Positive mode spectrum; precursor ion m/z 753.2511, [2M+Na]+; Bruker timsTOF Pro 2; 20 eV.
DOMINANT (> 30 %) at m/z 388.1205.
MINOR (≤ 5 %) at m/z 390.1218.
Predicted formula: C19H19N5OS.
